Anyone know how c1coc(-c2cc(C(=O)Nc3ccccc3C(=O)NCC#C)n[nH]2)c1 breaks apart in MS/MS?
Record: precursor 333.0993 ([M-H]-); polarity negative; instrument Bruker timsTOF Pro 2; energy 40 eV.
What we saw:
92.014,0.09
92.051,0.02 "C6H6N-"
105.046,0.03 "C6H5N2-"
133.041,0.11 "C7H5N2O-"
144.046,0.04
145.041,0.19 "C8H5N2O-"
157.041,0.02 "C9H5N2O-"
158.036,0.11 "C8H4N3O-"
158.049,0.20 "C9H6N2O-"
171.056,0.16 "C10H7N2O-"
173.072,1.00 "C10H9N2O-"
187.051,0.02
277.073,0.06 "C15H9N4O2-"
315.088,0.03 "C18H11N4O2-"
Ion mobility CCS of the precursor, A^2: 177.7
